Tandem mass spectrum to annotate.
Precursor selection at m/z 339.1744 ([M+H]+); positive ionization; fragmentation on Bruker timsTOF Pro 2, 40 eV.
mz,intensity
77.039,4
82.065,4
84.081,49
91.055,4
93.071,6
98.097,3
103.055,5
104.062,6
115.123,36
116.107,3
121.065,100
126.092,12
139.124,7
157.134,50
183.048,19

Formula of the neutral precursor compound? C17H26N2O3S. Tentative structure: CC(=O)N1CCC(CN(C)C(C)c2ccc(S(C)(=O)=O)cc2)C1.
